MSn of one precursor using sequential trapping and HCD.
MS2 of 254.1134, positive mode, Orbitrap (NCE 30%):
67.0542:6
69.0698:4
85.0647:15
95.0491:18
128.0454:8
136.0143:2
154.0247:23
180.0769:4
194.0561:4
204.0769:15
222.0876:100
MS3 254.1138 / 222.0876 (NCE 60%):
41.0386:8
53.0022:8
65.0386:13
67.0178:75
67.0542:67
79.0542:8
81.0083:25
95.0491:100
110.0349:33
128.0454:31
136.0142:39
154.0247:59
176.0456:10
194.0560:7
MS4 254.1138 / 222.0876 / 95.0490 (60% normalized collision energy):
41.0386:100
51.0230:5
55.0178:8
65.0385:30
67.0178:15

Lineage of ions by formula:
C11H16N3O4+, minus CH4O gives C10H12N3O3+, minus C4H5N3O2 gives C6H7O+
Question: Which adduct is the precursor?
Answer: [M+H]+
Question: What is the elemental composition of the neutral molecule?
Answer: C11H15N3O4
Question: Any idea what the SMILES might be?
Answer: COC1(CC(=O)Nc2cc(C(=O)O)[nH]n2)CCC1
Question: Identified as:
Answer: 5-[2-(1-methoxycyclobutyl)acetamido]-1H-pyrazole-3-carboxylic acid
